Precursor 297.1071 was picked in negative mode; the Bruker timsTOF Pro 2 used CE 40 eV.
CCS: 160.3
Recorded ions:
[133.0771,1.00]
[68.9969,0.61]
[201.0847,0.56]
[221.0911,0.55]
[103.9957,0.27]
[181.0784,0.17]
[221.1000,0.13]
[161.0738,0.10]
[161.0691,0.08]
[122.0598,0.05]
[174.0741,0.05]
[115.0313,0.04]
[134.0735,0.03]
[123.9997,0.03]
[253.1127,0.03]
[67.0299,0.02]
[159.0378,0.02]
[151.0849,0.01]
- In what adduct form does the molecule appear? [M-H]-
- Molecular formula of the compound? C11H17F3N2O4
- Inferred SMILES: COCC1(C(=O)O)CCCN1CC(=O)NCC(F)(F)F
- What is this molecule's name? 2-(methoxymethyl)-1-{[(2,2,2-trifluoroethyl)carbamoyl]methyl}pyrrolidine-2-carboxylic acid
